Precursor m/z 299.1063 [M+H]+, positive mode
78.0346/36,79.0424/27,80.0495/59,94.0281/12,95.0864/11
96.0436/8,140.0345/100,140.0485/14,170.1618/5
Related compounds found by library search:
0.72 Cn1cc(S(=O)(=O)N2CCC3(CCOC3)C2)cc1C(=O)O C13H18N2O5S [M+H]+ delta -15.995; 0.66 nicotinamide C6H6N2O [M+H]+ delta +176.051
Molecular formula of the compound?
C13H18N2O4S
Which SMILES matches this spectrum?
Cn1cc(S(=O)(=O)NCC2CC=CCC2)cc1C(=O)O
MS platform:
Bruker timsTOF Pro 2
Which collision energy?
60 eV
Collision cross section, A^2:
194.4
